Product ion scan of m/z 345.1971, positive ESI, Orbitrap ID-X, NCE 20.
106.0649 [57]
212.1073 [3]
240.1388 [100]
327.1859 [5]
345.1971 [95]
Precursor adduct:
[M+H]+
Q: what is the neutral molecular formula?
C23H24N2O
Exercise: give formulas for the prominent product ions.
327.1859 C23H23N2+; 240.1388 C16H18NO+; 106.0649 C7H8N+
SMILES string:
CC(CCc1ccccn1)(CCc1ccccn1)C(=O)c1ccccc1
